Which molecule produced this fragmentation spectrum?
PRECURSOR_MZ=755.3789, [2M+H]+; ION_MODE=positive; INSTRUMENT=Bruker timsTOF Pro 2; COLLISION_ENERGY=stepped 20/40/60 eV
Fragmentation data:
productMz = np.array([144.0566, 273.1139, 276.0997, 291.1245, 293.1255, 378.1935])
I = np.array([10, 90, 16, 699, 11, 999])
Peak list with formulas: 378.1935 C21H24N5O2+, 291.1245 C17H15N4O+, 273.1139 C17H13N4+
What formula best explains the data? C21H23N5O2
SMILES: Cc1ccc(CN2CCOCC2)cc1NC(=O)c1cc(-n2cccn2)ccn1
